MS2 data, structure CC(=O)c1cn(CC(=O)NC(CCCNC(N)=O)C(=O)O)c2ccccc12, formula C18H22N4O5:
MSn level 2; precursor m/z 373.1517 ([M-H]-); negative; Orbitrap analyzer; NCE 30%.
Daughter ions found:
41.998 6 CNO-
131.082 100 C5H11N2O2-
157.061 3 C6H9N2O3-
158.060 18
170.060 33
172.076 69
174.087 28 C6H12N3O3-
198.054 5
286.154 18 C16H20N3O2-
313.117 5 C17H17N2O4-
330.144 77 C17H20N3O4-
